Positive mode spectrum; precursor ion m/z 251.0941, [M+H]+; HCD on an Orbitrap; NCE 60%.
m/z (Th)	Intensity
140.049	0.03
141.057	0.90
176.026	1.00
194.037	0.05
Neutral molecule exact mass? 250.0873. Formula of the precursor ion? C13H16ClN2O+. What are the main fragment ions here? 176.026 C10H7ClN+, 141.057 C10H7N+, 140.049 C10H6N+. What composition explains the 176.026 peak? C10H7ClN+. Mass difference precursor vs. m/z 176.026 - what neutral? C3H9NO. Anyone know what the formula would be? C13H15ClN2O. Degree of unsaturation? 7. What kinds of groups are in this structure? alcohol; secondary amine; benzene ring; pyridine; aryl chloride. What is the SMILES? CC(O)CNCc1ccc(Cl)c2cccnc12. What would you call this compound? 1-{[(5-chloroquinolin-8-yl)methyl]amino}propan-2-ol.
